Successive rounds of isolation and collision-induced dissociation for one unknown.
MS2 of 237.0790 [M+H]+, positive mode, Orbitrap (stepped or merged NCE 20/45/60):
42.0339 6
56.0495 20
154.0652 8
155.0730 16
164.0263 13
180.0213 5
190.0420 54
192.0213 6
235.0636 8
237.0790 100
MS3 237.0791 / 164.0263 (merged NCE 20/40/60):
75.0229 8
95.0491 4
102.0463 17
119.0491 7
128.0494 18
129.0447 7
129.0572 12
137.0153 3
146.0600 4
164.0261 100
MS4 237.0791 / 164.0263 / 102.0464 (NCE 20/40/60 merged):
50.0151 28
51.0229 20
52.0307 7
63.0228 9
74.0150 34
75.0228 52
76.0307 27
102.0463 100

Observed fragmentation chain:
C12H14ClN2O+, minus C3H7NO gives C9H7ClN+, minus CHClN gives C8H6+
{"formula": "C12H13ClN2O", "smiles": "O=C1Nc2cc(Cl)ccc2C12CCNCC2"}
